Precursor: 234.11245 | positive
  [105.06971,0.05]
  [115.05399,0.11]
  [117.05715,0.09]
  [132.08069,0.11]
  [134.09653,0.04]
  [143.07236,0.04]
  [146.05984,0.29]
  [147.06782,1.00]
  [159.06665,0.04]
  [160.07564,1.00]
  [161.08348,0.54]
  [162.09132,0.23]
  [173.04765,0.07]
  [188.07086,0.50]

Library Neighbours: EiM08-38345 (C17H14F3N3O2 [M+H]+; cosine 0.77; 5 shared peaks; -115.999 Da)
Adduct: [M+H]+
Formula: C13H15NO3
Precursor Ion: C13H16NO3+
Class: Indoles and derivatives / Indolecarboxylic acids and derivatives
Name: Mecarbinate
Smiles: c1(C)c(C(=O)OCC)c2cc(O)ccc2n1C
Instrument: Orbitrap ID-X
Collision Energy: NCE 60
